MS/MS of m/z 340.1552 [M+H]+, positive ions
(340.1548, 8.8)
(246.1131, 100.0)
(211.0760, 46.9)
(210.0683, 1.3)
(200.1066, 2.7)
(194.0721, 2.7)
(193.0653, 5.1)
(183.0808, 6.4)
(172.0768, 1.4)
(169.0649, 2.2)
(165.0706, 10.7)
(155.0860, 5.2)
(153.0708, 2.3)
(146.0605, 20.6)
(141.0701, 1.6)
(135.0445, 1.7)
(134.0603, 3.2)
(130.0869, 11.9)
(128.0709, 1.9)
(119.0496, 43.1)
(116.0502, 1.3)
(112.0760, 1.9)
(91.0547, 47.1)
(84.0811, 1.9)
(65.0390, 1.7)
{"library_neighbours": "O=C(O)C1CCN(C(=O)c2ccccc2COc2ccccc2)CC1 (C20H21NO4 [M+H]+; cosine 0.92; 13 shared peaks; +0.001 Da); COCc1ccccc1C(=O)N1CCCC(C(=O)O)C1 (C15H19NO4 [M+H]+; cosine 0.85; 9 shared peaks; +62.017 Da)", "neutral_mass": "339.1471", "formula": "C20H21NO4", "precursor_ion": "C20H22NO4+", "fragments": "246.1131 C14H16NO3+, 211.0760 C14H11O2+, 146.0605 C9H8NO+, 119.0496 C8H7O+, 91.0547 C7H7+", "diagnostic_ions": "91.0547 = benzyl/tropylium", "smiles": "O=C(O)C1CCCN(C(=O)c2ccccc2COc2ccccc2)C1", "instrument": "Bruker timsTOF Pro 2", "collision_energy": "stepped 20/40/60 eV", "ccs": "177.9"}
